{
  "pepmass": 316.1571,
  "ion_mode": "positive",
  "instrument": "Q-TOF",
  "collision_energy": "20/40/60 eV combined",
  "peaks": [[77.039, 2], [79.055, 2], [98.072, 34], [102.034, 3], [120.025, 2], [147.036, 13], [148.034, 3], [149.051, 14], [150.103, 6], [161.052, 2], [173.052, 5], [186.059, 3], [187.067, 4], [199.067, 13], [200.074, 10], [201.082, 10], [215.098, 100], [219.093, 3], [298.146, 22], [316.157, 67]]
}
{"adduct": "[M+H]+", "candidate_formulas": "C16H18FN5O (+0.9 ppm), C12H23F2NO6 (+1.5 ppm), C12H26FNO5S (-5.5 ppm), C11H27ClN3O3P (+6.2 ppm); 33 CHNOPSFCl formulas within 10 ppm", "formula": "C16H18FN5O", "rdbe": "10", "groups": "alcohol, aniline nitrogen, nitrile, benzene ring, piperidine, aryl fluoride", "name": "3-fluoro-4-{3-hydroxy-3-[(4-methyl-4H-1,2,4-triazol-3-yl)methyl]piperidin-1-yl}benzonitrile", "smiles": "Cn1cnnc1CC1(O)CCCN(c2ccc(C#N)cc2F)C1"}
